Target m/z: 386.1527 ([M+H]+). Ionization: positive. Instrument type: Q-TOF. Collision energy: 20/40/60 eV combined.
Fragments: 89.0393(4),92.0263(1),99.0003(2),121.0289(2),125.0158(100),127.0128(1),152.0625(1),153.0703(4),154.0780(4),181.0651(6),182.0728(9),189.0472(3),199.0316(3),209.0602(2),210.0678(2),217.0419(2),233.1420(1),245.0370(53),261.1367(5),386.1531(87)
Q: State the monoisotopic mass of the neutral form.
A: 385.1445
Q: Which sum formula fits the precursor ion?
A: C22H25ClNO3+
Q: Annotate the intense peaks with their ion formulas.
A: 245.0370 C14H10ClO2+; 181.0651 C13H9O+; 154.0780 C12H10+; 153.0703 C12H9+; 125.0158 C7H6Cl+
Q: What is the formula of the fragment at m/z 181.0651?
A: C13H9O+
Q: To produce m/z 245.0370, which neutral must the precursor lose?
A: C8H15NO
Q: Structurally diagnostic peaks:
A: 125.0158 = chlorobenzyl
Q: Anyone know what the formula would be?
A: C22H24ClNO3
Q: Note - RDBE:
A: 11
Q: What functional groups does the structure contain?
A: amide; benzene ring; piperidine; aryl chloride
Q: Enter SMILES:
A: O=C(c1cccc(OCc2ccc(Cl)cc2)c1)N1CCCC2COCCC21
